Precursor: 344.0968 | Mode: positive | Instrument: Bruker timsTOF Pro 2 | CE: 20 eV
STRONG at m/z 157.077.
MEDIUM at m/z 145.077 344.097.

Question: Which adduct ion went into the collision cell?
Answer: [M+H]+
Question: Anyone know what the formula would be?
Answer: C18H15ClFN3O
Question: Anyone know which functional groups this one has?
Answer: amide, benzene ring, pyrazole, aryl fluoride, aryl chloride
Question: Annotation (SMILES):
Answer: O=C(Cc1c(F)cccc1Cl)NCc1ccc(-n2cccn2)cc1
